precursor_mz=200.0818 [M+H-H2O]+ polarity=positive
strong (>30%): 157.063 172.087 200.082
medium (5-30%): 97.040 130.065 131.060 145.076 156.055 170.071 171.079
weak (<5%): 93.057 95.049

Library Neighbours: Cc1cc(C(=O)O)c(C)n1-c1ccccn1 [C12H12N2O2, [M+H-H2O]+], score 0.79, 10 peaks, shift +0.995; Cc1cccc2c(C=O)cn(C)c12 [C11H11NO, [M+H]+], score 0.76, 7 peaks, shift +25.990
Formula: C11H11N3O2
Neutral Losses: CO (carbon monoxide) to 172.087, CH2O (formaldehyde) to 170.071
Groups: carboxylic acid, pyrimidine
Smiles: Cc1cc(C(=O)O)c(C)n1-c1ncccn1
Instrument: Orbitrap ID-X, MSn scans merged into one pseudo-MS2
Collision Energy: stepped or merged NCE 20/40/45/60
